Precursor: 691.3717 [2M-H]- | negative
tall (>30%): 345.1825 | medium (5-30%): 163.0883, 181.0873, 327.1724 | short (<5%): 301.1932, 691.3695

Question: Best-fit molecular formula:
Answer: C19H26N2O4
Question: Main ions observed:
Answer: 345.1825 C19H25N2O4-, 181.0873 C10H13O3-, 163.0883 C9H11N2O-
Question: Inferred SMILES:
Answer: CC(=O)Nc1cc(NC(=O)CC2(C(=O)O)CCCCCC2)ccc1C
Question: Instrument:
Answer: Bruker timsTOF Pro 2
Question: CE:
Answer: stepped 20/40/60 eV
Question: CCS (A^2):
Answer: 252.5
